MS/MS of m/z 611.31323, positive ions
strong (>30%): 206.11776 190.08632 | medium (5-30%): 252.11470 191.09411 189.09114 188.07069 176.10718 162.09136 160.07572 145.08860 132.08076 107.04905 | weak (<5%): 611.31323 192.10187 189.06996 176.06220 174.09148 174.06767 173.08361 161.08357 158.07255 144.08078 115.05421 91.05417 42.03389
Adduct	[M+H]+
Neutral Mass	610.3043
Candidate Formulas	C23H47F4N6O4PS (+1.0 ppm), C37H42N2O6 (+2.7 ppm), C29H45F2N6O2PS (+4.8 ppm), C26H50ClF3N2O6S (+4.8 ppm); 243 CHNOPSFCl formulas within 5 ppm
Formula	C37H42N2O6
Precursor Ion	C37H43N2O6+
Class	Organoheterocyclic compounds > Isoquinolines and derivatives > Benzylisoquinolines
Smiles	COc1cc2c(cc1OC)C(Cc1ccc(O)c(Oc3cc4c(cc3OC)CCN(C)C4Cc3ccc(O)cc3)c1)N(C)CC2
Name	Liensinine
Main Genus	Nelumbo
Instrument	Orbitrap ID-X, MSn scans merged into one pseudo-MS2
Collision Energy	stepped or merged NCE 20/40/45/60
